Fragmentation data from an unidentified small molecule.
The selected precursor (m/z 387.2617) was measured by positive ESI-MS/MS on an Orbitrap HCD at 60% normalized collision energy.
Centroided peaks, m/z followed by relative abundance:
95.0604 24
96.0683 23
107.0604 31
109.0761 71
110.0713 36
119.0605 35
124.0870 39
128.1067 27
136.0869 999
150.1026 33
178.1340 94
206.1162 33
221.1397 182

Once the [M+H]+ adduct is accounted for, M = 387.2617 - 1.0073 = 386.2544 Da.
Only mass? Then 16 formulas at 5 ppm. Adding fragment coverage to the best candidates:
C19H30N8O +0.4 ppm, 100%
C16H31FN8O2 -2.5 ppm, 100%
C17H35N6O2P -3.9 ppm, 100%
Candidate C19H30N8O preferred (+0.4 ppm, RDBE 9); candidates such as C16H31FN8O2 achieve the same coverage only with more heteroatom kinds.
Peak-by-peak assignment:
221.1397 C11H17N4O+, loss of C8H14N4
178.1340 C10H16N3+, loss of C9H15N5O
136.0869 C7H10N3+, loss of C12H21N5O
124.0870 C6H10N3+, loss of C13H21N5O
109.0761 C6H9N2+, loss of C13H22N6O
Final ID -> c1nc(N(C)C)ncc1CN(C)C(=O)NC1CCCN(c2cc(C)nn2C)C1 | C19H30N8O
